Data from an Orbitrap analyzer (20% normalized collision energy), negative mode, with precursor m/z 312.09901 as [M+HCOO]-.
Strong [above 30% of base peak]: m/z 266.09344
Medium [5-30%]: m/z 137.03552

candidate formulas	C15H13N3O2 (+0.1 ppm), C7H14F5N3O2 (+0.7 ppm), C10H13F4N3O (+5.0 ppm); 11 CHNOPSFCl formulas within 5 ppm
formula	C15H13N3O2
smiles	O=C(NCc1cc2ccccc2[nH]1)c1cc[nH]c(=O)c1
